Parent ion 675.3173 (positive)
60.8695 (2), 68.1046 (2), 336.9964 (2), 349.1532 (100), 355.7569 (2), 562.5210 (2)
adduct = [2M+Na]+
formula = C19H22N2O3
precursor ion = C38H44N4NaO6+
fragments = 349.1532 C19H22N2NaO3+
instrument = Bruker timsTOF Pro 2
collision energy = 40 eV
ccs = 244.1
